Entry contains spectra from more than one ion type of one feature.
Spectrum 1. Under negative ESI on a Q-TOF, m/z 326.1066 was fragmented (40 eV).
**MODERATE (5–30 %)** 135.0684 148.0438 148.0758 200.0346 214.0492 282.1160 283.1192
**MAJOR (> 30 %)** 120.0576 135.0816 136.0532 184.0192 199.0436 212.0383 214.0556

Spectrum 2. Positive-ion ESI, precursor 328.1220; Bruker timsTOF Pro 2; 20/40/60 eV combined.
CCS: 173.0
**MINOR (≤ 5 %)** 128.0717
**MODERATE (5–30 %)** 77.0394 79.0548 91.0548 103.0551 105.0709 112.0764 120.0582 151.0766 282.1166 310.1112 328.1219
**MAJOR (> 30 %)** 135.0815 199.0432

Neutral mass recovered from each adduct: 327.1139 from 326.1066 as [M-H]-, 327.1147 from 328.1220 as [M+H]+.
1. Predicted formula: C15H21NO5S
2. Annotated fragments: from the [M-H]- precursor, 214.0556 C9H12NO3S-, 212.0383 C9H10NO3S-, 199.0436 C9H11O3S-, 135.0816 C9H11O-, 120.0576 C8H8O-
3. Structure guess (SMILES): COc1cc(C)c(S(=O)(=O)N2CCC(C(=O)O)CC2)cc1C
4. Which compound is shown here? 1-(4-methoxy-2,5-dimethylbenzenesulfonyl)piperidine-4-carboxylic acid
